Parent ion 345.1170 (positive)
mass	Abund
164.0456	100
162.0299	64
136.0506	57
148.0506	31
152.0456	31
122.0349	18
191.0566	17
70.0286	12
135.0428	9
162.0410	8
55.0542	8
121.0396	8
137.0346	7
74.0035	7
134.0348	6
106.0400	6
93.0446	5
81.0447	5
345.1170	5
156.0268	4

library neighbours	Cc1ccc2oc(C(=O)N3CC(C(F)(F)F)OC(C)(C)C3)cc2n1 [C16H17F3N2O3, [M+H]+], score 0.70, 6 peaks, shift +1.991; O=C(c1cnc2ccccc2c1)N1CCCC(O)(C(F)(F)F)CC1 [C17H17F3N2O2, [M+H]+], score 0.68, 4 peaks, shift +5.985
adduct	[M+H]+
candidate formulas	C14H15F3N4O3 (+0.3 ppm), C20H16N4S (+0.5 ppm), C19H18ClFN2O (+1.6 ppm), C12H20F3N2O4P (-4.5 ppm); 44 CHNOPSFCl formulas within 5 ppm
formula	C14H15F3N4O3
groups	amide; pyridine; morpholine; imidazole; trifluoromethyl
smiles	CC1(C)CN(C(=O)c2cnc3[nH]c(=O)[nH]c3c2)CC(C(F)(F)F)O1
instrument	Orbitrap ID-X
collision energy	60% (normalized)
